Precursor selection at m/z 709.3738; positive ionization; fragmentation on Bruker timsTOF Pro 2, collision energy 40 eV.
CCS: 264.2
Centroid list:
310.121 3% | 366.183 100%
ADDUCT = [2M+Na]+
FORMULA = C16H29N3O3S
